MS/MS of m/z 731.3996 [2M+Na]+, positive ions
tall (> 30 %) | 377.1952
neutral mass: 354.2056
formula: C20H26N4O2
rdbe: 10
instrument: Bruker timsTOF Pro 2
collision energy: 40 eV
ccs: 278.2
